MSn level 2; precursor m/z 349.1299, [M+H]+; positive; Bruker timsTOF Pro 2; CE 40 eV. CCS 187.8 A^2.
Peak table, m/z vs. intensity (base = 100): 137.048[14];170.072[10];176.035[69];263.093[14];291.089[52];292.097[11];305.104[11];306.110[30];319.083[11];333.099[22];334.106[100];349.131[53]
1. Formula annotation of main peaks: 334.106 C18H14N4O3+; 291.089 C16H11N4O2+; 176.035 C9H6NO3+
2. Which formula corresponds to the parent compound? C19H16N4O3
3. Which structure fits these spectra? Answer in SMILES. COc1cc(OC)c2ncnc(Oc3ccc(-n4cccn4)cc3)c2c1
